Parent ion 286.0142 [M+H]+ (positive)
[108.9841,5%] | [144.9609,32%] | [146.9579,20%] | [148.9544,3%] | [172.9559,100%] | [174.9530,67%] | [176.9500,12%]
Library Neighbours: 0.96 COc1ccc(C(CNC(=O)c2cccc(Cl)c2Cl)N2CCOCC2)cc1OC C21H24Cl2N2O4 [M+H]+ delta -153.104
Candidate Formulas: C11H9Cl2N3O2 (-0.9 ppm), C9H5ClFN5O3 (+1.5 ppm), C7H10ClFN3O4P (-4.3 ppm), C10H8FN3O2S2 (+9.6 ppm); 45 CHNOPSFCl formulas within 10 ppm
Formula: C11H9Cl2N3O2
Fragments: 172.9559 C7H3Cl2O+; 144.9609 C6H3Cl2+; 108.9841 C6H2Cl+
Smiles: N(C(=O)c1c(Cl)cccc1Cl)C(C)c1ncon1
Instrument: Bruker timsTOF Pro 2
Collision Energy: 40 eV
Ccs: 153.7
